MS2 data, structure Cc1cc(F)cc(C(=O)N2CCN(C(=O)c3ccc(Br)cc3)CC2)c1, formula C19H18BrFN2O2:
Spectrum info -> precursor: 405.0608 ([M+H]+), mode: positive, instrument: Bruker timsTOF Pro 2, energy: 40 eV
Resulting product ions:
109.0455 21 C7H6F+
137.0403 65 C8H6FO+
154.9497 20
182.9446 100
